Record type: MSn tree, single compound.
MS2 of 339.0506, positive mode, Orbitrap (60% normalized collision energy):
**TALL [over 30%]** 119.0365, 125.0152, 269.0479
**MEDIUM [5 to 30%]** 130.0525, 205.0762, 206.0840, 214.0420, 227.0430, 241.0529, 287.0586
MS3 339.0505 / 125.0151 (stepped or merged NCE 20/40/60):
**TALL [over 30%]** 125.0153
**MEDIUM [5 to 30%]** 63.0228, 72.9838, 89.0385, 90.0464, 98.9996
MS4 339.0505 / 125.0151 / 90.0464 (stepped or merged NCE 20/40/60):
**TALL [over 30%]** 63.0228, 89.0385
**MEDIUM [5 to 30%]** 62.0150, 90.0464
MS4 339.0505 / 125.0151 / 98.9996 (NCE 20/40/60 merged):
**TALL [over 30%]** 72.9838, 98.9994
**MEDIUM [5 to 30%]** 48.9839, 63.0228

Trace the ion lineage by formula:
C16H11ClF3N2O+, minus C9H5F3N2O gives C7H6Cl+, minus Cl gives C7H6+
C16H11ClF3N2O+, minus C9H5F3N2O gives C7H6Cl+, minus C2H2 gives C5H4Cl+
{"adduct": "[M+H]+", "formula": "C16H10ClF3N2O", "smiles": "O=C(c1nc(Cc2ccc(Cl)cc2)n2ccccc12)C(F)(F)F"}
